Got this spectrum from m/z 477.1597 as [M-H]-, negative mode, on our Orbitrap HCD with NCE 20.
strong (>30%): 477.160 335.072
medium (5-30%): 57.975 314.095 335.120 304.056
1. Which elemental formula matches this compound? C25H26N4O4S
2. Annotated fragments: 304.056 C17H10N3OS-, 57.975 CNS-
3. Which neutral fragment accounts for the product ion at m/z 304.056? C8H15NO3
4. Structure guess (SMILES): COc1ccc(C)cc1-n1c(SCC(=O)NCC2CCCO2)nc2c([nH]c3ccccc32)c1=O
